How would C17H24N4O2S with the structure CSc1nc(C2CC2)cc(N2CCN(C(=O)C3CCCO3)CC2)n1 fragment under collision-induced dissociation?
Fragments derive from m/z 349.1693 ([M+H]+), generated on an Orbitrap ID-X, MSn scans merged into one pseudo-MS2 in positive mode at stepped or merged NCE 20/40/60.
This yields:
41.0387 3 <C3H5+>, 70.0651 3 <C4H8N+>, 71.0491 46 <C4H7O+>, 98.0601 9 <C5H8NO+>, 162.1026 3 <C9H12N3+>, 208.0905 18 <C10H14N3S+>, 251.1327 10 <C12H19N4S+>, 349.1692 100 <C17H25N4O2S+>
